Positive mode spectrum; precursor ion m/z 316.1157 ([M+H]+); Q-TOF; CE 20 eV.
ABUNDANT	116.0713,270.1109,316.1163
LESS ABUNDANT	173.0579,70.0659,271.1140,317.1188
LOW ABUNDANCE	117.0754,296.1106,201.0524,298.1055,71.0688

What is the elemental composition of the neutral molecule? C15H16F3NO3
SMILES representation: O=C(O)C1CCCN1C(=O)CCc1ccc(C(F)(F)F)cc1
